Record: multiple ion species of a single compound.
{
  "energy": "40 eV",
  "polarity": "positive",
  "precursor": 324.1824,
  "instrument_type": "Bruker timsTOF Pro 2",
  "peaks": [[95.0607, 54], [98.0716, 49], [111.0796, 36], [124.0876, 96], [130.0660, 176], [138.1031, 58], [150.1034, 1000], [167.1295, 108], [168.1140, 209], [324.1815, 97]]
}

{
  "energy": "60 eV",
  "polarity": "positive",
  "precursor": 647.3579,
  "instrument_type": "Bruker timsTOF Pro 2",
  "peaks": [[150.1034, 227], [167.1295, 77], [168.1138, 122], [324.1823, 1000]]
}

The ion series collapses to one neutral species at 323.1751 from 324.1824 as [M+H]+, 323.1753 from 647.3579 as [2M+H]+.
Q: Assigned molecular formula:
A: C18H21N5O
Q: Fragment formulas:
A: from the [2M+H]+ precursor, 324.1823 C18H22N5O+; 167.1295 C8H15N4+; 150.1034 C8H12N3+
Q: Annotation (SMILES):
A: CCc1nnc2n1CC(NC(=O)CCc1ccc(C#N)cc1)CC2
